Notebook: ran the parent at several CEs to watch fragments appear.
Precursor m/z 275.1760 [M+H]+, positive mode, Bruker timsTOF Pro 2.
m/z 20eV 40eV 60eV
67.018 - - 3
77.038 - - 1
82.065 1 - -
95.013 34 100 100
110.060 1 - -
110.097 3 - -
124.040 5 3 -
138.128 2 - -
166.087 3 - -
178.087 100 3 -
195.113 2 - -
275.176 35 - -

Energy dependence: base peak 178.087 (C10H12NO2+) at low CE -> 95.013 (C5H3O2+) at high CE.
fragments: 178.087 C10H12NO2+; 95.013 C5H3O2+
formula: C16H22N2O2
smiles: C#CC(CCC)NC1CCN(C(=O)c2ccoc2)CC1
